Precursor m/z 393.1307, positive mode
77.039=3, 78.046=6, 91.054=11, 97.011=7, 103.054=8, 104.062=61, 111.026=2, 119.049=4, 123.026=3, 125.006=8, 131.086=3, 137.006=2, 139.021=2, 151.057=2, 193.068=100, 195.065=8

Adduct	[M+H]+
Candidate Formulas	C19H24N2O3S2 (+1.5 ppm), C15H28F3O2PS2 (+3.5 ppm), C11H18ClF5N8 (-7.4 ppm), C14H14F2N10O2 (-8.9 ppm); 161 CHNOPSFCl formulas within 10 ppm
Formula	C19H24N2O3S2
Diagnostic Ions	91.054 = benzyl/tropylium; 77.039 = phenyl
Smiles	NS(=O)(=O)Cc1ccc(CNC(=O)c2cc3c(s2)CCCCCC3)cc1
Instrument	Bruker timsTOF Pro 2
Collision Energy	60 eV
Ccs	201.6
